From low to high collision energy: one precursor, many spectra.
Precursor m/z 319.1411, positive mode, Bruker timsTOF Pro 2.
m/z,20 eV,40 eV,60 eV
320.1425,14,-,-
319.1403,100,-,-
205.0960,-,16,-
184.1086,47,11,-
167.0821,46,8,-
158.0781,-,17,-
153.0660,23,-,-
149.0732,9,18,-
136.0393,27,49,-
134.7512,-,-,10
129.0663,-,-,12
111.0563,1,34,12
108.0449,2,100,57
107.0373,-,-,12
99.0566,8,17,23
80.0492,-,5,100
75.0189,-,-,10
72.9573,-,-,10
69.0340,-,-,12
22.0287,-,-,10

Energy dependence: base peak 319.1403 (C15H19N4O4+) at low CE -> 80.0492 (C5H6N+) at high CE.
Which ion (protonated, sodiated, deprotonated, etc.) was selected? [M+H]+
From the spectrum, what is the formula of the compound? C15H18N4O4
Structure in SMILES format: Cc1cnc(C(=O)NC2COCC2Oc2cnn(C)c2)c(O)c1
